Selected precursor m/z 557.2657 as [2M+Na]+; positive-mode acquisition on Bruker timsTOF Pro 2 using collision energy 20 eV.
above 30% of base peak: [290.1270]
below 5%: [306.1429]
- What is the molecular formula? C16H17N3O
- Annotated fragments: 290.1270 C16H17N3NaO+
